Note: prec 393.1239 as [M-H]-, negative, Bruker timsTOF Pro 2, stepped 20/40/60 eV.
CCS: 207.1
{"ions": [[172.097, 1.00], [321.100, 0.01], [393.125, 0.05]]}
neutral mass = 394.1295
candidate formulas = C16H24ClFN2O6 (+1.2 ppm), C19H23ClN2O5 (+4.1 ppm), C16H27Cl2F3O3 (+5.7 ppm), C13H26Cl2F2N4O3 (-9.7 ppm); 156 CHNOPSFCl formulas within 10 ppm
formula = C19H23ClN2O5
smiles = O=C(O)CCN(C(=O)C1CCN(c2ccc(Cl)cc2)C1=O)C1CCOCC1
